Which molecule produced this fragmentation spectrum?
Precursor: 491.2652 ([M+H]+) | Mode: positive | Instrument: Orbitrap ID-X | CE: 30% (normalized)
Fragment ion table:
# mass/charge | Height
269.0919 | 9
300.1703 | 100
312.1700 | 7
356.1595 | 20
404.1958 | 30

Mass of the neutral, [M+H]+ basis: 491.2652 - 1.0073 = 490.2579 Da
Entry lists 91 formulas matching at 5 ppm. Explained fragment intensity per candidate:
C28H34N4O4 -0.2 ppm, 100%
C26H36F2N4OS +0.3 ppm, 96%
C25H38ClF3N2O2 +1.1 ppm, 100%
C23H35ClN8O2 +1.6 ppm, 100%
C22H35N8O3P +1.9 ppm, 100%
Coverage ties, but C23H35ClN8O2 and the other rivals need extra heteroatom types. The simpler C28H34N4O4 is right (-0.2 ppm; RDBE 14).
Product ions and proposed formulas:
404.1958 C24H26N3O3+, loss of morpholine (C4H9NO)
356.1595 C19H22N3O4+, loss of C9H13N
312.1700 C18H22N3O2+, loss of C10H13NO2
300.1703 C17H22N3O2+, loss of C11H13NO2
269.0919 C15H13N2O3+, loss of C13H22N2O
Proposed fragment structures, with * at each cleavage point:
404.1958 *C(=O)c1ccc2c(c1)N(CC(=O)Nc1ccc(C(C)C)cc1)C(=O)C1CCCCN21
356.1595 *C(=O)CN1C(=O)C2CCCCN2c2ccc(C(=O)N3CCOCC3)cc21
300.1703 *N(CC(=O)Nc1ccc(C(C)C)cc1)C(=O)C1CCCCN1*
269.0919 *C(=O)CN1C(=O)C2CCCCN2c2ccc(C(*)=O)cc21
Taken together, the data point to CC(C)c1ccc(NC(=O)CN2C(=O)C3CCCCN3c3ccc(C(=O)N4CCOCC4)cc32)cc1 (C28H34N4O4).
